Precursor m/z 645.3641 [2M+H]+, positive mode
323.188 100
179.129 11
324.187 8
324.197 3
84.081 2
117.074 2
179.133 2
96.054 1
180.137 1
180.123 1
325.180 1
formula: C19H22N4O
precursor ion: C38H45N8O2+
smiles: O=C(C1CCc2ccccc21)N1CCC(Nc2cccnn2)CC1
name: N-[1-(2,3-dihydro-1H-indene-1-carbonyl)piperidin-4-yl]pyridazin-3-amine
instrument: Bruker timsTOF Pro 2
collision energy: 40 eV
ccs: 244.7
